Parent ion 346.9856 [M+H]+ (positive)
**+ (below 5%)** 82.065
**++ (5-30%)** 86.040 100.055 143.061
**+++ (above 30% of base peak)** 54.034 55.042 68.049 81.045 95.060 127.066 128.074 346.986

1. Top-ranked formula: C12H12BrFN2O2S
2. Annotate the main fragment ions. 128.074 C6H9FN2+; 95.060 C5H7N2+; 81.045 C4H5N2+
3. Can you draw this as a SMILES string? O=S(=O)(Cc1cnn(CCF)c1)c1ccccc1Br
4. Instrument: Orbitrap ID-X, MSn scans merged into one pseudo-MS2
5. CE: stepped or merged NCE 20/30/40/60
